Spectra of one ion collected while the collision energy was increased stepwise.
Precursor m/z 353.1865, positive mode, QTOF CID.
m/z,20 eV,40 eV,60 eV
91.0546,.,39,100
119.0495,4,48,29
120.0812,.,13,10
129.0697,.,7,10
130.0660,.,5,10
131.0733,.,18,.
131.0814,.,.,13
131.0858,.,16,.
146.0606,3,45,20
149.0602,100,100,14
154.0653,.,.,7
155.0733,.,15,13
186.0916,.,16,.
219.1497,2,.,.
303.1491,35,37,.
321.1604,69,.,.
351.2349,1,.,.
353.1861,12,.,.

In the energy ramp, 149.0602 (C9H9O2+) starts as the base peak and 91.0546 (C7H7+) ends as it.
Q: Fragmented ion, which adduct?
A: [M+H]+
Q: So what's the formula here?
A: C21H24N2O3
Q: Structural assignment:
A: C1(=O)CC(CNC(=O)c2ccccc2COC)C(c2ccccc2)N1C
Q: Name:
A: 2-(methoxymethyl)-N-{[(2R,3S)-1-methyl-5-oxo-2-phenylpyrrolidin-3-yl]methyl}benzamide
